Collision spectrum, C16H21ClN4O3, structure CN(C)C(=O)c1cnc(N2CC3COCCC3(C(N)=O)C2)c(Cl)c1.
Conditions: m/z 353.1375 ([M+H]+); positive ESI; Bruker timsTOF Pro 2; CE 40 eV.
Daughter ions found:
81.071;11
155.001;14
200.059;24
212.059;98
238.075;17
251.083;15
264.091;43
308.117;100
